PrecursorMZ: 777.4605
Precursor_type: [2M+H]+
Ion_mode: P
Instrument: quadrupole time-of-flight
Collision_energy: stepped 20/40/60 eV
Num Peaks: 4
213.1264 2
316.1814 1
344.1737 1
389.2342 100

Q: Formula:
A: C24H28N4O
Q: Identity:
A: 4-{1-[(4-{5H,6H,7H,8H-imidazo[1,2-a]pyridin-2-yl}phenyl)amino]ethyl}-N,N-dimethylbenzamide
Q: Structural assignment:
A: CC(Nc1ccc(-c2cn3c(n2)CCCC3)cc1)c1ccc(C(=O)N(C)C)cc1
